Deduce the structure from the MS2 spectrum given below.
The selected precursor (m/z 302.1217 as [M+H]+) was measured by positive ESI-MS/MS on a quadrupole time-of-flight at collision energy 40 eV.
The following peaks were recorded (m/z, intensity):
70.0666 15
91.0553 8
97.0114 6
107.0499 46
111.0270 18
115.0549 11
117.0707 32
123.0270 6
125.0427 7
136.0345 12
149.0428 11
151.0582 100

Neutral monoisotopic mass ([M+H]+): 302.1217 - 1.0073 = 301.1144 Da
Within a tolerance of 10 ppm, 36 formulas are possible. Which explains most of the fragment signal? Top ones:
C14H20FNO3S -1.2 ppm, 94%
C17H19NO2S +2.6 ppm, 92%
C12H20ClN5S +5.4 ppm, 92%
C10H16FN7OS +7.7 ppm, 94%
Fragment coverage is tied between C17H19NO2S and C14H20FNO3S; the assignment is C17H19NO2S (+2.6 ppm, RDBE 9).
My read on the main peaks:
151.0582 C9H11S+, loss of C8H9NO2
149.0428 C9H9S+, loss of C8H11NO2
136.0345 C8H8S+, loss of C9H12NO2
125.0427 C7H9S+, loss of C10H11NO2
123.0270 C7H7S+, loss of C10H13NO2
111.0270 C6H7S+, loss of C11H13NO2
107.0499 C7H7O+, loss of C10H13NOS
91.0553 C7H7+, loss of C10H13NO2S; benzyl/tropylium
70.0666 C4H8N+, loss of C13H12O2S; pyrrolinium (proline/pyrrolidine immonium)
Everything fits Cc1ccc(C2CCCN2C(=O)Cc2cccc(O)c2)s1, a C17H19NO2S molecule.
